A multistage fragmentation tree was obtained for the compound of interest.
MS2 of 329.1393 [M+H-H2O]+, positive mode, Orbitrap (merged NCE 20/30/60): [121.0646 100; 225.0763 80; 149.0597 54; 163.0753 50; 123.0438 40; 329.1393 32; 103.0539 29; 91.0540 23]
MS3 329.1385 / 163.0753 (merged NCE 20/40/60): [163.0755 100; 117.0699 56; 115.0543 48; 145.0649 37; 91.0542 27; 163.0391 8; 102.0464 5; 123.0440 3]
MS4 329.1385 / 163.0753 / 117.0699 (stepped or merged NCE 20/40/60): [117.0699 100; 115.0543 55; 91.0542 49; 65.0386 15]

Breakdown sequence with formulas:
C19H21O5+, minus C9H10O3 gives C10H11O2+, minus CH2O2 gives C9H9+
1. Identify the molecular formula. C19H22O6
2. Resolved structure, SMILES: O=C(CCc1ccc(O)c(O)c1)CCC(O)Cc1ccc(O)c(O)c1
